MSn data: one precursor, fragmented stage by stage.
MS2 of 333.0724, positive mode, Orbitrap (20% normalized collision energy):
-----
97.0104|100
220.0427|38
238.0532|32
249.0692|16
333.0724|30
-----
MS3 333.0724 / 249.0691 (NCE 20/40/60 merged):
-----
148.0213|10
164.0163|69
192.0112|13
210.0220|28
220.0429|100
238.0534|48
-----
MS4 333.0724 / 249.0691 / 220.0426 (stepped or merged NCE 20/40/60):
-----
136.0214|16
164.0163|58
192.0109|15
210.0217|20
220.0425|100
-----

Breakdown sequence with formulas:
C16H17N2O2S2+, minus C4H4S gives C12H13N2O2S+, minus CH3N gives C11H10NO2S+
1. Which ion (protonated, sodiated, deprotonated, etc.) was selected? [M+H]+
2. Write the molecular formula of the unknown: C16H16N2O2S2
3. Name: 5-ETHYL-2-METHYL-4-OXO-N-[(THIOPHEN-2-YL)METHYL]-4H,5H-THIENO[3,2-C]PYRIDINE-3-CARBOXAMIDE
4. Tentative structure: CCn1ccc2sc(C)c(C(=O)NCc3cccs3)c2c1=O
